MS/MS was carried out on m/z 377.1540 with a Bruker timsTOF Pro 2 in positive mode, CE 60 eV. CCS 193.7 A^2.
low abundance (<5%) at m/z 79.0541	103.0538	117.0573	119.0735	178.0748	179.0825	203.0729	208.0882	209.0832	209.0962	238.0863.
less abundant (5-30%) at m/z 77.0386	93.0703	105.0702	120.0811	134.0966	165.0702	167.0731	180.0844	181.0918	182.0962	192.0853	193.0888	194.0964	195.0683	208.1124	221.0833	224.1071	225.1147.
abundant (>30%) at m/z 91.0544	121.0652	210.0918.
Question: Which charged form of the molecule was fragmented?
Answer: [M+H]+
Question: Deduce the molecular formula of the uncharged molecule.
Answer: C19H24N2O4S
Question: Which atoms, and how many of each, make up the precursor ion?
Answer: C19H25N2O4S+
Question: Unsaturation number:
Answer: 9
Question: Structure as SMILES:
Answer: COc1ccccc1CC(=O)Nc1cc(S(=O)(=O)N(C)C)cc(C)c1C
